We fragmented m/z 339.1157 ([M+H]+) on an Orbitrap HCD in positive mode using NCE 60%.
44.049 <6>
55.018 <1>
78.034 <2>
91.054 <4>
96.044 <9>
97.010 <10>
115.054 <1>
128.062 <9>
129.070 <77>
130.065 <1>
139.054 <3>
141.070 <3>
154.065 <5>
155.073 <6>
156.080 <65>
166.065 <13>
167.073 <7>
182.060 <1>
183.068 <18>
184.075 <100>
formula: C19H18N2O2S
rdbe: 12
smiles: CN(Cc1cccnc1Oc1ccccc1)C(=O)Cc1cccs1
name: N-METHYL-N-[(2-PHENOXYPYRIDIN-3-YL)METHYL]-2-(THIOPHEN-2-YL)ACETAMIDE
